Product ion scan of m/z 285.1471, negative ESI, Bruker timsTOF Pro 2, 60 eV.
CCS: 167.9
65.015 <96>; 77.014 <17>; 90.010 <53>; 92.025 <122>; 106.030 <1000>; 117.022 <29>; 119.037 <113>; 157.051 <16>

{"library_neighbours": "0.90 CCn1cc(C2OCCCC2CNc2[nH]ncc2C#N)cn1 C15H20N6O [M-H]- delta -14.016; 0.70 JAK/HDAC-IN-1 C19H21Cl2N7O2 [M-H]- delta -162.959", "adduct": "[M-H]-", "formula": "C14H18N6O", "precursor_ion": "C14H17N6O-", "fragments": "119.037 C5H3N4-; 106.030 C6H4NO-; 92.025 C4H2N3-; 90.010 C4N3-; 65.015 C3HN2-", "smiles": "CCn1cc(C2OCCC2CNc2[nH]ncc2C#N)cn1", "name": "5-({[(2S,3R)-2-(1-ethyl-1H-pyrazol-4-yl)oxolan-3-yl]methyl}amino)-1H-pyrazole-4-carbonitrile"}
